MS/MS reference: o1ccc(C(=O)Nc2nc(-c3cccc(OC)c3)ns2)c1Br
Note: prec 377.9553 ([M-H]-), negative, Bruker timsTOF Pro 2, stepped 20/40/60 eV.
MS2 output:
ProductMz	INTENSITY	Annotation
377.9549	100	C14H9BrN3O3S-
298.0302	2	C14H8N3O3S-
254.0390	28	C13H8N3OS-
212.9306	36
89.0145	26
78.9187	26	Br-
Ion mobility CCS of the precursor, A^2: 179.6
